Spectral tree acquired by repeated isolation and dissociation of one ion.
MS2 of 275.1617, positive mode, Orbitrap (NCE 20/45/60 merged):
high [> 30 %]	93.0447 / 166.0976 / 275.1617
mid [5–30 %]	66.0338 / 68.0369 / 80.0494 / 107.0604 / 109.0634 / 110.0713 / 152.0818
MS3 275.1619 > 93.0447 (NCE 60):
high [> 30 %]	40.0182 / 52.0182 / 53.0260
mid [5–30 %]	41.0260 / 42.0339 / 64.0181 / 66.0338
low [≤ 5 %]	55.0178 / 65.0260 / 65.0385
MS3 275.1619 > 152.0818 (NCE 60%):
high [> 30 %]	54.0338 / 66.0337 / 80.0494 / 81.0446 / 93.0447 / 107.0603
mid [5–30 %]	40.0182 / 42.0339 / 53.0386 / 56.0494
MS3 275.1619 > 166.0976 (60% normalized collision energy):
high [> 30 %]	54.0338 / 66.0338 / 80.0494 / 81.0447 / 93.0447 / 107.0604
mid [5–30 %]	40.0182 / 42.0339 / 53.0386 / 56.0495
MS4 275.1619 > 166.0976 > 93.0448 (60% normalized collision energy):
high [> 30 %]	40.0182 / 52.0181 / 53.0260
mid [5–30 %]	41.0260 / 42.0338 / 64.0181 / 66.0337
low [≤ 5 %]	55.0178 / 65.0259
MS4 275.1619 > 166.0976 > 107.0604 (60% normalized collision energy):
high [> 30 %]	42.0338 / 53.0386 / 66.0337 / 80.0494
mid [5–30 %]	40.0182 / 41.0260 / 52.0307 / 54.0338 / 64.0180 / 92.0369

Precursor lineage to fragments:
C13H19N6O+ -(C8H14N4O)-> C5H5N2+
C13H19N6O+ -(C6H9N3)-> C7H10N3O+
C13H19N6O+ -(C5H7N3)-> C8H12N3O+ -(C3H7NO)-> C5H5N2+
C13H19N6O+ -(C5H7N3)-> C8H12N3O+ -(C2H5NO)-> C6H7N2+
adduct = [M+H]+
formula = C13H18N6O
smiles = Cc1nc(C2CN(c3cc(C)nc(COC)n3)C2)n[nH]1
